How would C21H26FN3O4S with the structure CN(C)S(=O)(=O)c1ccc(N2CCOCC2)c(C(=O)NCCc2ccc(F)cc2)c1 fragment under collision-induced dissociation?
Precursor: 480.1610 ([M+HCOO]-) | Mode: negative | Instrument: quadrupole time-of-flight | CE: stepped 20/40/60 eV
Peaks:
108.0223 6
155.9890 15
200.0395 68
257.0857 9
365.0984 15
434.1555 100
CCS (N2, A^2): 206.8
